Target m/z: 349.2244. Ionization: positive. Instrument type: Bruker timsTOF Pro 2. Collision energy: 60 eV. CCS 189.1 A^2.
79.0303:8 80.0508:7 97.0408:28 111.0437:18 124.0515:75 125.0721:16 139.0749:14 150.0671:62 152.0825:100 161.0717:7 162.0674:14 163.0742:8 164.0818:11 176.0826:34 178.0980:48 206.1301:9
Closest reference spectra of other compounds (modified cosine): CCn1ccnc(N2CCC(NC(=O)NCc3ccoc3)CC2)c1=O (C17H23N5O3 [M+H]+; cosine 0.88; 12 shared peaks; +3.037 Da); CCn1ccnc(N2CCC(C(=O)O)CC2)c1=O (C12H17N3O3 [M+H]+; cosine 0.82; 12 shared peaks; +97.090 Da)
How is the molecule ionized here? [M+H]+
What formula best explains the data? C18H28N4O3
Which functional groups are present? amide; piperidine
Assigned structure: O=c1c(N2CCC(NC(=O)C(C)OCC3CC3)CC2)nccn1CC
